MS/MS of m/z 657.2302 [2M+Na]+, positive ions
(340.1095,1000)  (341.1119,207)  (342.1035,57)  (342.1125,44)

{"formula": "C16H19N3O2S", "instrument": "Bruker timsTOF Pro 2", "collision_energy": "20 eV", "ccs": "245.6"}
